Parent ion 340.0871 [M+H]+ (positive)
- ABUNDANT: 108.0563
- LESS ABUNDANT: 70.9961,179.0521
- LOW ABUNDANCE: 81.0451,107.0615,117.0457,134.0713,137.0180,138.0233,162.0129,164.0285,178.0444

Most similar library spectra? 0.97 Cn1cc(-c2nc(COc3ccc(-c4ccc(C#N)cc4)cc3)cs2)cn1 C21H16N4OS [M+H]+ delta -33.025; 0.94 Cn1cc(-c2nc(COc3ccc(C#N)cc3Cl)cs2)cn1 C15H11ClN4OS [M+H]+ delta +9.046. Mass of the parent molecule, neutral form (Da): 339.0790. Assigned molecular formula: C16H13N5O2S. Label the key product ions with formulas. 178.0444 C8H8N3S+; 164.0285 C7H6N3S+; 162.0129 C7H4N3S+. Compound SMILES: Cn1cc(-c2nc(COc3ccc(-c4nnco4)cc3)cs2)cn1. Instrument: Bruker timsTOF Pro 2. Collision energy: 60 eV. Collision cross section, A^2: 179.2.
